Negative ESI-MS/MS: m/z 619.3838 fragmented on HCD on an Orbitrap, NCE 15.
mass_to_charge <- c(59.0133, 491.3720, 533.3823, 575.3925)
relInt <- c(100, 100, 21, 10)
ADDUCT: [M-H]-
FORMULA: C35H56O9
FRAGMENTS: 575.3925 C34H55O7-, 533.3823 C32H53O6-, 491.3720 C30H51O5-, 59.0133 C2H3O2-
CLASS: Prenol lipids / Triterpenoids
NP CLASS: Terpenoids > Triterpenoids
GROUPS: carboxylic acid, ester, alcohol, steroid-type tetracycle
SMILES: C=C(C)C(O)CCC(C)(O)C1(O)CCC2(C)C1C(OC(C)=O)CC1C3(C)CCC(OC(=O)CC(=O)O)C(C)(C)C3CCC12C
REPORTED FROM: Betula pendula
